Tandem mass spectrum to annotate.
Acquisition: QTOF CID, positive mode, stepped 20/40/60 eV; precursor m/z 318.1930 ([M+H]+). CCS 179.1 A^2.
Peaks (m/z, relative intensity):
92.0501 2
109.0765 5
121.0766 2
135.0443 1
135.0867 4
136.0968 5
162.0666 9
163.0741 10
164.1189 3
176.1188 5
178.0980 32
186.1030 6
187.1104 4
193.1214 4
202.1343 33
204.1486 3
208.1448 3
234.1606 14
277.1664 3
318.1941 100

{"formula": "C16H23N5O2", "smiles": "COC1CC(c2nnc(C)o2)N(c2cc(C)nc(C(C)C)n2)C1"}
